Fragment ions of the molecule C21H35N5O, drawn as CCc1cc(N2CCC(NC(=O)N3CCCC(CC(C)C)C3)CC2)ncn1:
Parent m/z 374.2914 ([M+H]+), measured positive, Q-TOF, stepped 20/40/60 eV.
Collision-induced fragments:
mz,intensity,formula
136.0877,96,C7H10N3+
168.1391,23,C10H18NO+
190.1347,136,C11H16N3+
218.1172,26,C11H14N4O+
233.1409,999,C12H17N4O+
374.2919,577,C21H36N5O+
Ion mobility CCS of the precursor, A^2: 204.4
